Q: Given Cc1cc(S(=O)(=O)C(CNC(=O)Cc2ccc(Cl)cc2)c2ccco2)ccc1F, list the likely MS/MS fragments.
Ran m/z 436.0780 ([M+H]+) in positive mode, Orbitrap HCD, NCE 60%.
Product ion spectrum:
Peak;Product m/z;I(rel)
1;44.013;3
2;67.054;23
3;68.049;2
4;82.065;28
5;83.049;8
6;110.060;100
7;125.015;49
